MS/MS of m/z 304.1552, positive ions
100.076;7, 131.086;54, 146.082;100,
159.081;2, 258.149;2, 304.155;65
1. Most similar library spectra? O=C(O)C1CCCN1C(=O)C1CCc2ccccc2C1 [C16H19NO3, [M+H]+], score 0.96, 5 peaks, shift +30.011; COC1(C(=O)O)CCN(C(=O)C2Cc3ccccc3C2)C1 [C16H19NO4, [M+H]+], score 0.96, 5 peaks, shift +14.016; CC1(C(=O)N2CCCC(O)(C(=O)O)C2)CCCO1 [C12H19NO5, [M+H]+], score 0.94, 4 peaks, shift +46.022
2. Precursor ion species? [M+H]+
3. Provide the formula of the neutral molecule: C17H21NO4
4. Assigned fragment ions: 146.082 C6H12NO3+; 131.086 C10H11+; 100.076 C5H10NO+
5. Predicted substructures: carboxylic acid; amide; methoxy; benzene ring; pyrrolidine
6. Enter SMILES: C(=O)(O)C1(OC)CCN(C(=O)C2CCc3ccccc3C2)C1
7. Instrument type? Bruker timsTOF Pro 2
8. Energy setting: 20 eV
9. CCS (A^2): 171.0
